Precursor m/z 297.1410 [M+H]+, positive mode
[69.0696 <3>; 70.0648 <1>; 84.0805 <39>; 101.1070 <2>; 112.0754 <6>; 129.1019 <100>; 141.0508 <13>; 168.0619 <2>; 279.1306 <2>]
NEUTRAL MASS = 296.1336
FORMULA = C15H18F2N2O2
FRAGMENTS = 141.0508 C8H7F2+, 129.1019 C6H13N2O+, 112.0754 C6H10NO+, 84.0805 C5H10N+, 69.0696 C5H9+
SMILES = N(C(=O)CCc1cccc(F)c1F)C1CCCCNC1=O
INSTRUMENT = Orbitrap ID-X
COLLISION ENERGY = NCE 30%
